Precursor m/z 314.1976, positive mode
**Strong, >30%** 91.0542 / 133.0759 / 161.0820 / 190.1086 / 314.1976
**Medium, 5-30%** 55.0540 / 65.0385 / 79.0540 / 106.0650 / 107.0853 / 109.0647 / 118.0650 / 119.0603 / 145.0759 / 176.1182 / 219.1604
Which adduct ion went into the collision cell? [M+H]+. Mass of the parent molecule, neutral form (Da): 313.1903. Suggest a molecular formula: C17H23N5O. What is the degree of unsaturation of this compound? 9. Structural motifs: amide, benzene ring. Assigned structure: Cc1ccc(-n2nnnc2CNC(=O)CCC2CCCC2)cc1. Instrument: Orbitrap ID-X, MSn scans merged into one pseudo-MS2. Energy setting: NCE 15/20/40/45/60 merged.
